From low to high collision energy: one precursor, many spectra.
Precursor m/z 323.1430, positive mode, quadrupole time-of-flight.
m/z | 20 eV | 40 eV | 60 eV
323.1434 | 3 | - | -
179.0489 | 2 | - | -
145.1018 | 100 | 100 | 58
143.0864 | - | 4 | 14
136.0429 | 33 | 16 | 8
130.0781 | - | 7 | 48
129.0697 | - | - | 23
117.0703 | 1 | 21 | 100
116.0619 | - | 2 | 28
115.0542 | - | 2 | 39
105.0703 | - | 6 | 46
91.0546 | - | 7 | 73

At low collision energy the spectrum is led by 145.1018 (C11H13+); at high energy, 117.0703 (C9H9+) takes over.
ADDUCT	[M+H]+
FRAGMENTS	145.1018 C11H13+; 143.0864 C11H11+; 136.0429 C4H10NO2S+; 130.0781 C10H10+; 129.0697 C10H9+; 117.0703 C9H9+; 116.0619 C9H8+; 115.0542 C9H7+
FORMULA	C16H22N2O3S
SMILES	c1cccc2c1CCCCC2NC(=O)NC1CCS(=O)(=O)C1
